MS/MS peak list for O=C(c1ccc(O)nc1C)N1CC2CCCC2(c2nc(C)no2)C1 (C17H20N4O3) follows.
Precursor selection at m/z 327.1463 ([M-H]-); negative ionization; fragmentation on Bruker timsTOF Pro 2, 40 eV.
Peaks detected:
#Mass | Relative | ion
107.038 | 64 | 
108.046 | 14 | C6H6NO-
135.035 | 63 | 
147.056 | 15 | C8H7N2O-
163.051 | 5 | C8H7N2O2-
176.083 | 96 | C9H10N3O-
178.099 | 6 | C9H12N3O-
192.115 | 14 | C10H14N3O-
243.115 | 100 | C14H15N2O2-
270.125 | 10 | 
311.115 | 7 | C16H15N4O3-
327.148 | 37 | C17H19N4O3-
